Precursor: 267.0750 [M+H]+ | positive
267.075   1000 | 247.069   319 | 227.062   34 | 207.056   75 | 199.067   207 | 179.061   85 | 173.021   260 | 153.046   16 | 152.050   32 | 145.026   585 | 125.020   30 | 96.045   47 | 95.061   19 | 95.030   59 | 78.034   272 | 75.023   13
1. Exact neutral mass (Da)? 266.0667
2. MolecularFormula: C13H9F3N2O
3. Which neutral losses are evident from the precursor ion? FH (hydrogen fluoride) to 247.069
4. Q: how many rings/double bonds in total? 9
5. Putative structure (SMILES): O=C(Nc1cccnc1)c1ccccc1C(F)(F)F
6. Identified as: N-(pyridin-3-yl)-2-(trifluoromethyl)benzamide
7. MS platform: Bruker timsTOF Pro 2
8. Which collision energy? stepped 20/40/60 eV
9. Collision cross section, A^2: 155.5
